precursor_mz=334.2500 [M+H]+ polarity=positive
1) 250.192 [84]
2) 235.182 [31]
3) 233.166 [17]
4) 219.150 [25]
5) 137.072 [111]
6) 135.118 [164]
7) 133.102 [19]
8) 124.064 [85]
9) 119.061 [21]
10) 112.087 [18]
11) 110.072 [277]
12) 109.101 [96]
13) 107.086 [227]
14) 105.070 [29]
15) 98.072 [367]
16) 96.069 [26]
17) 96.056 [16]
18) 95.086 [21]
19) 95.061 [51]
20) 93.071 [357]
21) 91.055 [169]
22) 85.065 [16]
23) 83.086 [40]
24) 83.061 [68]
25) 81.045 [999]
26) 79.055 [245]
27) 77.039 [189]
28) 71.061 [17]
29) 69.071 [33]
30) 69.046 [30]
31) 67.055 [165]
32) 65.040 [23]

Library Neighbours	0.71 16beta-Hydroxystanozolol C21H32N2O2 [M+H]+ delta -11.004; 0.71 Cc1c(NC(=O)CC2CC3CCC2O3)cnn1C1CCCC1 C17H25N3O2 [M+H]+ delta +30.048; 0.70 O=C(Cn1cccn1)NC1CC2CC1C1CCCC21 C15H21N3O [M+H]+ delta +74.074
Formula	C19H31N3O2
Name	4-cyclohexyl-N-[3-methyl-1-(oxan-4-yl)-1H-pyrazol-4-yl]butanamide
Smiles	C1CCCC(CCCC(=O)Nc2cn(C3CCOCC3)nc2C)C1
Instrument	Bruker timsTOF Pro 2
Collision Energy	60 eV
Ccs	198.0
